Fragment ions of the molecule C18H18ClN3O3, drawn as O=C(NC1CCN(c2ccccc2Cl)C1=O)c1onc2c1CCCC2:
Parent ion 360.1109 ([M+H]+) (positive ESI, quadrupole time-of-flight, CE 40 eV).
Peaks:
| m/z | rel. int. | ion |
|---|---|---|
| 122.0609 | 4 | C7H8NO+ |
| 130.0659 | 6 | C9H8N+ |
| 131.0734 | 7 | C9H9N+ |
| 138.0111 | 12 | C7H5ClN+ |
| 140.0272 | 100 | C7H7ClN+ |
| 150.0562 | 9 | C8H8NO2+ |
| 166.0425 | 16 | C9H9ClN+ |
| 194.0377 | 60 | C10H9ClNO+ |
CCS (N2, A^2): 186.5
